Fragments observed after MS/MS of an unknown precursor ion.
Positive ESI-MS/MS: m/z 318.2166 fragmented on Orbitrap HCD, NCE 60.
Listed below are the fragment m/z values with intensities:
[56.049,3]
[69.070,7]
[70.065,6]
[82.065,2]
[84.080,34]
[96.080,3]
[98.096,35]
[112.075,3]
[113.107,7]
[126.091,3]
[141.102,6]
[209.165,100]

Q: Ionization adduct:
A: [M+H]+
Q: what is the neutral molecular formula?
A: C18H27N3O2
Q: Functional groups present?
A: lactam, tertiary amine, pyridine, piperidine
Q: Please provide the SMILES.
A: Cc1cccnc1OCC1CCN(C2CCCCNC2=O)CC1
